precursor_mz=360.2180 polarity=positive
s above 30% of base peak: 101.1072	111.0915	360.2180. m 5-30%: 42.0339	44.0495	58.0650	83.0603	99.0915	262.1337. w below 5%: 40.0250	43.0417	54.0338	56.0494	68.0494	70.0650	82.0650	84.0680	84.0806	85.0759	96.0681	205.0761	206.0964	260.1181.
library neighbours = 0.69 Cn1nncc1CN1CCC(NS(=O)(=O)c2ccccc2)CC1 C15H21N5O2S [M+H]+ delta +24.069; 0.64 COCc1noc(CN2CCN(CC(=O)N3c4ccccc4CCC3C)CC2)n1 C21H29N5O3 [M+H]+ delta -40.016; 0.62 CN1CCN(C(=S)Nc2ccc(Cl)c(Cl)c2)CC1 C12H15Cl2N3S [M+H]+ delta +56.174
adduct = [M+H]+
formula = C22H25N5
fragments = 262.1337 C17H16N3+, 111.0915 C6H11N2+, 101.1072 C5H13N2+, 99.0915 C5H11N2+, 83.0603 C4H7N2+, 58.0650 C3H8N+, 44.0495 C2H6N+, 42.0339 C2H4N+
smiles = CN1CCN(C=Nc2nc3c(c(-c4ccccc4)c2C#N)CCCC3)CC1
instrument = Orbitrap ID-X, MSn scans merged into one pseudo-MS2
collision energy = merged NCE 20/40/45/60
